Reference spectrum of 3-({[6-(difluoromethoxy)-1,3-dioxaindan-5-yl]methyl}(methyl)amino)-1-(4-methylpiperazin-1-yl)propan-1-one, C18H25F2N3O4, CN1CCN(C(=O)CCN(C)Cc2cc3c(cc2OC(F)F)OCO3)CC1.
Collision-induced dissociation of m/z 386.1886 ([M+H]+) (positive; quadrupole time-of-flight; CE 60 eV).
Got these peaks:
M/Z,rel_int
77.0389,0.10
93.0336,0.03
95.0297,0.07
97.0452,0.13
121.0285,0.04
123.0249,0.02
135.0445,0.03
151.0395,1.00
153.0352,0.39
201.0363,0.33
